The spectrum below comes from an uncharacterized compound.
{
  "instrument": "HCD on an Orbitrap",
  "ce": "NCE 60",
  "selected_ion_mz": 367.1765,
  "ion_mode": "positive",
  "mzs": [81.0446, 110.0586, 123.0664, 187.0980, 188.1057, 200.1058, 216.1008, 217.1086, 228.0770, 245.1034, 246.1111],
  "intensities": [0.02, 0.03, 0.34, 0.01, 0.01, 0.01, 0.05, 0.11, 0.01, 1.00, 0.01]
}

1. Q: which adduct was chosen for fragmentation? [M+H]+
2. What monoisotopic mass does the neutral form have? 366.1692
3. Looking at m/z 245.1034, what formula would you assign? C12H13N4O2+
4. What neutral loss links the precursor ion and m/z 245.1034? C8H10O
5. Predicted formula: C20H22N4O3
6. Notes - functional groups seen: methoxy, aniline nitrogen, benzene ring, pyrimidine
7. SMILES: COc1ccc(COc2ccc(Cc3cnc(N)nc3N)cc2OC)cc1
